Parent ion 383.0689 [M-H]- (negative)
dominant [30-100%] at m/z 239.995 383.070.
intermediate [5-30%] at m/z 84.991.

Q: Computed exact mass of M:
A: 384.0755
Q: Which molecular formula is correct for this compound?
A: C17H15F3N2O3S
Q: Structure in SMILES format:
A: O=S(=O)(NCCc1c[nH]c2ccccc12)c1ccccc1OC(F)(F)F
Q: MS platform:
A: Bruker timsTOF Pro 2
Q: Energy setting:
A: 20 eV
Q: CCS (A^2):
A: 182.2
